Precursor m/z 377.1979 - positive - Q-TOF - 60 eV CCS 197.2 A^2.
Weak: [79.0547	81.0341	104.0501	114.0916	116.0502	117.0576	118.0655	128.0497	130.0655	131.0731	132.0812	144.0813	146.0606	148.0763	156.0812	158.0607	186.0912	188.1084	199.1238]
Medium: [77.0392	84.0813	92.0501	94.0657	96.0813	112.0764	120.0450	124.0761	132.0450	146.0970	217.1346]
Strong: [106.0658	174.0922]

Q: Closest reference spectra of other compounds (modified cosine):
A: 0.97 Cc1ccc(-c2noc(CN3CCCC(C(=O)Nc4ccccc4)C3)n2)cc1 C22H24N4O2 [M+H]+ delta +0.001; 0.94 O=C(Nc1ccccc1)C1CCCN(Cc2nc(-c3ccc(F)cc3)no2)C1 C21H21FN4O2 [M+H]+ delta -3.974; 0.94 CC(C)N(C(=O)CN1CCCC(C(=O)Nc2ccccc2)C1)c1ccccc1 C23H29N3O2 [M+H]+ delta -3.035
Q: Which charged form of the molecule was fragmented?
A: [M+H]+
Q: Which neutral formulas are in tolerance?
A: C22H24N4O2 (+1.9 ppm), C17H24F4N4O (+5.3 ppm), C11H26F2N6O6 (+6.5 ppm); 70 CHNOPSFCl formulas within 10 ppm
Q: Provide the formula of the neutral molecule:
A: C22H24N4O2
Q: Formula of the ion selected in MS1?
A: C22H25N4O2+
Q: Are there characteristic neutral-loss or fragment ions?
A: 84.0813 = tetrahydropyridinium (piperidine type); 77.0392 = phenyl
Q: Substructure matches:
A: amide, tertiary amine, benzene ring, piperidine
Q: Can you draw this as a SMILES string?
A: Cc1ccccc1-c1noc(CN2CCCC(C(=O)Nc3ccccc3)C2)n1
Q: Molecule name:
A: 1-{[3-(2-methylphenyl)-1,2,4-oxadiazol-5-yl]methyl}-N-phenylpiperidine-3-carboxamide
